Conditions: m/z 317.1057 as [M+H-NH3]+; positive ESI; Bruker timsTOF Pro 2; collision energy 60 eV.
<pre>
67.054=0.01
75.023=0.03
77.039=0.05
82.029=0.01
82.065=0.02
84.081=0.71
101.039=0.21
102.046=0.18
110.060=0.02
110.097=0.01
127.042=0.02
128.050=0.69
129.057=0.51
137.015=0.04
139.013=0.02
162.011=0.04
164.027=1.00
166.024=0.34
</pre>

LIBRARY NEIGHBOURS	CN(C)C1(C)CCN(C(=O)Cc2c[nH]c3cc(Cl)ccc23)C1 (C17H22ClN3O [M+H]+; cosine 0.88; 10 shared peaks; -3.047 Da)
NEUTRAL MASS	333.1244
FORMULA	C17H20ClN3O2
FRAGMENTS	164.027 C9H7ClN+; 162.011 C9H5ClN+; 129.057 C9H7N+; 128.050 C9H6N+; 101.039 C8H5+; 84.081 C5H10N+; 77.039 C6H5+
SMILES	NC(=O)C1CCCCN1C(=O)CCn1ccc2cc(Cl)ccc21
NAME	1-[3-(5-chloro-1H-indol-1-yl)propanoyl]piperidine-2-carboxamide
